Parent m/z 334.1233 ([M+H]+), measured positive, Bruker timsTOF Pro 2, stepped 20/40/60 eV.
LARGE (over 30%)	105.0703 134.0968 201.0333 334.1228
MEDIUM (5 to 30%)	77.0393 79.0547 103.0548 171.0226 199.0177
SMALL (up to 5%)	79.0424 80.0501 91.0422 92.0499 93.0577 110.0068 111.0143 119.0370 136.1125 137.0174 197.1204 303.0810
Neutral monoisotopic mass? 333.1147. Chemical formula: C16H19N3O3S. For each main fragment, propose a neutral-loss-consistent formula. 134.0968 C9H12N+, 105.0703 C8H9+, 103.0548 C8H7+, 79.0547 C6H7+, 77.0393 C6H5+. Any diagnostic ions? 77.0393 = phenyl. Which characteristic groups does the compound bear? amide; sulfonamide; benzene ring; pyridine. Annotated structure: Cc1ccc(CN(C)C(=O)c2cc(S(N)(=O)=O)cnc2C)cc1.
